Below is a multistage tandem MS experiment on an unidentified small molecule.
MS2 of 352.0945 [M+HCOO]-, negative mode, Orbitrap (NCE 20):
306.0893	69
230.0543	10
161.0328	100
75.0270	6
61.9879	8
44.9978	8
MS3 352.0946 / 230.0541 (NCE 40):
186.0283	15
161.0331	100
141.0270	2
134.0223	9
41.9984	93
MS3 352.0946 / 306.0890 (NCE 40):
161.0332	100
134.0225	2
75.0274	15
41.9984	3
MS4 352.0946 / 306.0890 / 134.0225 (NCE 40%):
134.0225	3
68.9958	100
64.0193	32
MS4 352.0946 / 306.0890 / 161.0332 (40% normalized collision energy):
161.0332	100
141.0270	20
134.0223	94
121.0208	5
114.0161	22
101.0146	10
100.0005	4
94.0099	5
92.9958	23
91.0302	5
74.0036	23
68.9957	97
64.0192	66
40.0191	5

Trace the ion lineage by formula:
C13H17F3N3O3S-, minus C4H10O2S gives C9H7F3N3O-
C13H17F3N3O3S-, minus CH2O2 gives C12H15F3N3OS-, minus C6H11NOS gives C6H4F3N2-
formula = C12H16F3N3OS
smiles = CC(C)SCCNC(=O)Nc1cc(C(F)(F)F)ccn1
